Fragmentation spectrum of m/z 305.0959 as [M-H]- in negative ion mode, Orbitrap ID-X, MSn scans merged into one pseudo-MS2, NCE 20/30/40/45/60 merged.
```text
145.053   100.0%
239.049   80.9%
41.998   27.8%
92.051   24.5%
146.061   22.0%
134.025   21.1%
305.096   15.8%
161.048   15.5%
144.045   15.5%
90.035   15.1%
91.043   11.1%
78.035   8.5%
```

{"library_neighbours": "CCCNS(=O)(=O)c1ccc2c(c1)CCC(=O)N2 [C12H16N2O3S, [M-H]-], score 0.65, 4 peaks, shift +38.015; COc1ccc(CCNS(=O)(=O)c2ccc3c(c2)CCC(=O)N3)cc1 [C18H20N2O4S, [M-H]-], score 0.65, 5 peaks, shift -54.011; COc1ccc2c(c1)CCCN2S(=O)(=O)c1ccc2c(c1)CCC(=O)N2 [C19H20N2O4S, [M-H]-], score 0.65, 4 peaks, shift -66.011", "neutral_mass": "306.1038", "formula": "C15H18N2O3S", "diagnostic_ions": "41.998 = cyanate", "rdbe": "8", "smiles": "CNS(=O)(=O)c1ccc(NC(=O)C2CC3C=CC2C3)cc1"}
